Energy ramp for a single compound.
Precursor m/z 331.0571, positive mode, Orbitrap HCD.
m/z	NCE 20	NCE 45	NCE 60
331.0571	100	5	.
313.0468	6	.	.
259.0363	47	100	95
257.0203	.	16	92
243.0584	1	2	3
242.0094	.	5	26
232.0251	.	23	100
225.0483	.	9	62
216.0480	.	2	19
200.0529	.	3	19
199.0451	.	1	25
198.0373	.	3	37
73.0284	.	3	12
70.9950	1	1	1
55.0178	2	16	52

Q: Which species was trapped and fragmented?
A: [M+H]+
Q: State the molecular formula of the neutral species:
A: C16H14N2O2S2
Q: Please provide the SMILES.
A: C(CC(=O)O)Sc1ncnc2scc(-c3ccc(C)cc3)c12
Q: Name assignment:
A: TTP 22
